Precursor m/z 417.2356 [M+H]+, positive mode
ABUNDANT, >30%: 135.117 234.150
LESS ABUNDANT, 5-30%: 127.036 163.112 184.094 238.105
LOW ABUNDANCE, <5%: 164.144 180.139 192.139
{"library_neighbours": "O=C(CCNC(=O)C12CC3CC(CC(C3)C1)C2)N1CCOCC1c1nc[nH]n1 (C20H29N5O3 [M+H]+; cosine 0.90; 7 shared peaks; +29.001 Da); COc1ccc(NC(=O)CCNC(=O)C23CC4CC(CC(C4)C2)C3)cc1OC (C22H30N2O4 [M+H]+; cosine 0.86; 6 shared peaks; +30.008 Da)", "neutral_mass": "416.2275", "candidate_formulas": "C18H36Cl2F2N4 (-0.4 ppm), C16H37FN4O3S2 (-1.9 ppm), C24H30F2N2O2 (+1.9 ppm), C26H37ClS (-5.1 ppm); 88 CHNOPSFCl formulas within 10 ppm", "formula": "C24H30F2N2O2", "groups": "amide, benzene ring, aryl fluoride", "smiles": "O=C(CCNC(=O)C12CC3CC(CC(C3)C1)C2)N(Cc1c(F)cccc1F)C1CC1", "name": "3-[(adamantan-1-yl)formamido]-N-cyclopropyl-N-[(2,6-difluorophenyl)methyl]propanamide", "instrument": "Bruker timsTOF Pro 2", "collision_energy": "40 eV", "ccs": "203.2"}
